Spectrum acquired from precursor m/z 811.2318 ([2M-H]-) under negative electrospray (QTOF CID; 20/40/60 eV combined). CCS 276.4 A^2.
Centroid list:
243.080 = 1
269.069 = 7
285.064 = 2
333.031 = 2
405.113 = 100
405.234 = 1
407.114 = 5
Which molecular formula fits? C19H22N2O6S
Which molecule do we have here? N-[5-(diethylsulfamoyl)-2-hydroxyphenyl]-2,3-dihydro-1,4-benzodioxine-5-carboxamide
Structure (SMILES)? c12c(cccc1C(=O)Nc1cc(S(=O)(=O)N(CC)CC)ccc1O)OCCO2
